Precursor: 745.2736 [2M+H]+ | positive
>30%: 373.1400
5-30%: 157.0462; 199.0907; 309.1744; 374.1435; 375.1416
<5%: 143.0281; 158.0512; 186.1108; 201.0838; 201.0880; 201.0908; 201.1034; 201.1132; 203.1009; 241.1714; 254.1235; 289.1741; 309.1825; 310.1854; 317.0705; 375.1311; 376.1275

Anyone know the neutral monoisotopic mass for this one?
372.1319
What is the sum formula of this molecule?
C17H22F2N2O3S
SMILES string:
CCCCn1c(S(=O)(=O)Cc2cccc(OC(F)F)c2)nc(C)c1C
Proper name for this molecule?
1-butyl-2-{[3-(difluoromethoxy)phenyl]methanesulfonyl}-4,5-dimethyl-1H-imidazole
Instrument:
Bruker timsTOF Pro 2
Collision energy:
20/40/60 eV combined
Collision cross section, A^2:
257.5
